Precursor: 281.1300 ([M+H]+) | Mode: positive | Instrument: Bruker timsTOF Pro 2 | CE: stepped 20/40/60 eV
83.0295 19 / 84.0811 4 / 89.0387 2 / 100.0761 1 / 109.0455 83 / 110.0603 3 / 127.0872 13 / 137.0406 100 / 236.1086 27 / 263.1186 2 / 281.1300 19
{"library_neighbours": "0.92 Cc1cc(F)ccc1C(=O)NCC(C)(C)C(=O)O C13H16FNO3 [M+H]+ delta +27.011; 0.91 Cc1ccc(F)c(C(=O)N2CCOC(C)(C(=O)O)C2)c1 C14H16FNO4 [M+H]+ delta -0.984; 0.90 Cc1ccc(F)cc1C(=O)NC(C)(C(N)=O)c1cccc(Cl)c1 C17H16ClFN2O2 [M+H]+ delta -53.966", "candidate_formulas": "C16H21ClO2 (-1.0 ppm), C14H17FN2O3 (+1.4 ppm), C13H22ClFO3 (-5.1 ppm), C14H20N2O2S (-6.5 ppm), C22H16 (-8.8 ppm); 24 CHNOPSFCl formulas within 10 ppm", "formula": "C14H17FN2O3", "smiles": "Cc1cc(F)cc(C(=O)N2CCCC(O)(C(N)=O)C2)c1"}
